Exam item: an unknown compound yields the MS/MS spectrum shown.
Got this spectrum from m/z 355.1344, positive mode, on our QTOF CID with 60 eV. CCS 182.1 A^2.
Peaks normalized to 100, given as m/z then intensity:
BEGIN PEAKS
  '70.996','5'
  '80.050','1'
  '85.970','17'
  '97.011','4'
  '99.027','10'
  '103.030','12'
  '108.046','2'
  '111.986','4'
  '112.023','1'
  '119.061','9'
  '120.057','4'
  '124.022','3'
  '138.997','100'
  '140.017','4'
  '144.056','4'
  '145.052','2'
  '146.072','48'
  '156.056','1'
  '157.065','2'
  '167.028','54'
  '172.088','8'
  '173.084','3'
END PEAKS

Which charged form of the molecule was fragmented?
[M+H]+
Elemental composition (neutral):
C17H18N6OS
Connectivity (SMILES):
N#Cc1ccc(N2CCN(C(=O)Nc3nc(C4CC4)cs3)CC2)nc1
